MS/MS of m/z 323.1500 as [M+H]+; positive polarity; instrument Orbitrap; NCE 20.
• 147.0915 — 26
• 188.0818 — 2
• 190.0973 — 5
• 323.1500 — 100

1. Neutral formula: C18H18N4O2
2. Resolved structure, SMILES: COc1ccccc1C=NNC(=O)c1c(C)nc2ccc(C)cn12
